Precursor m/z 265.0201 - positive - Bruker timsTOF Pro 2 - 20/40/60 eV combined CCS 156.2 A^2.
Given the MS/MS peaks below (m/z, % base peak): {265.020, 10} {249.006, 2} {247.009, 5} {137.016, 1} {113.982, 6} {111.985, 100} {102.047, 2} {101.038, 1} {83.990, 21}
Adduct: [M+H-CH3OH]+
Formula: C13H13ClN2O2S
Smiles: COC(CNC(=O)c1cscn1)c1ccc(Cl)cc1
